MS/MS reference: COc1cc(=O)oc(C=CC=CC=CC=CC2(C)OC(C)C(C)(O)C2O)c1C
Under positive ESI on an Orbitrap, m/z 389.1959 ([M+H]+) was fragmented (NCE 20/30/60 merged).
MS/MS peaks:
m/z 43.018   245; 83.049   515; 89.059   320; 91.054   212; 95.049   147; 139.039   580; 147.080   154; 167.070   153; 221.081   214; 283.133   385; 301.144   882; 389.196   999.
